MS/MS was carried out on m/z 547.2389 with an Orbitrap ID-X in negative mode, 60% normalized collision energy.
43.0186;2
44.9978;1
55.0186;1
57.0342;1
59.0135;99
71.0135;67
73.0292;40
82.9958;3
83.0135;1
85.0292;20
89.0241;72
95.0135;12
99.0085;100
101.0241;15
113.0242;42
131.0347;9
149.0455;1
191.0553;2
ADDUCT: [M+HCOO]-
CANDIDATE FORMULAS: C24H38O11 (-1.4 ppm), C19H35N8O6P (-2.0 ppm), C26H38ClF3N2S (+2.1 ppm), C25H42O6S2 (-3.2 ppm), C24H42Cl2F2O4 (-4.2 ppm); 116 CHNOPSFCl formulas within 5 ppm
FORMULA: C24H38O11
NP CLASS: Terpenoids; Apocarotenoids
SMILES: CC1=CC(=O)CC(C)(C)C1C=CC(C)OC1OC(CO)C(O)C(O)C1OC1OCC(O)(CO)C1O
NAME: Salvionoside B
REPORTED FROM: Trifolium alexandrinum
